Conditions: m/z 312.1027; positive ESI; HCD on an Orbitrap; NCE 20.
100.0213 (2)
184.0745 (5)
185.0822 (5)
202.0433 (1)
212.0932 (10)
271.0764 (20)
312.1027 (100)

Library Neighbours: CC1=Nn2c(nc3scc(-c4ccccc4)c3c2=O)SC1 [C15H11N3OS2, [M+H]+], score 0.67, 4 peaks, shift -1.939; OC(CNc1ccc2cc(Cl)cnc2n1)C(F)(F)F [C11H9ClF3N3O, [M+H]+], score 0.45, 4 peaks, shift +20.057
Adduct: [M+H]+
Formula: C14H13N7S
Precursor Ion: C14H14N7S+
Fragments: 271.0764 C12H11N6S+
Groups: thioether; benzene ring; pyrazole
Smiles: CC1=Nn2c(nnc2-c2cnn(-c3ccccc3)c2N)SC1
